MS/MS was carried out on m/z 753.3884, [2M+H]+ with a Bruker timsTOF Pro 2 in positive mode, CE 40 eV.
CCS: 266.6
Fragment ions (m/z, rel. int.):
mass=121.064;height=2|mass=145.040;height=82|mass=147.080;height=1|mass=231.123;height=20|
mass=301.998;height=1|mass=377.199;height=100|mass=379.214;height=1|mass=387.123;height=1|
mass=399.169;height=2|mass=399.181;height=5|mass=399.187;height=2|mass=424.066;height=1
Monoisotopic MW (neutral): 376.1899
Anyone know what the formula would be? C22H24N4O2
Looking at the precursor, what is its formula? C44H49N8O4+
Assign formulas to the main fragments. 377.199 C22H25N4O2+; 231.123 C12H15N4O+; 145.040 C8H5N2O+
RDB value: 13
Substructure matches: amide, benzene ring, piperazine, imidazole
Putative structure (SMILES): O=C(CCCc1ccccc1)N1CCN(C(=O)c2ccc3[nH]cnc3c2)CC1
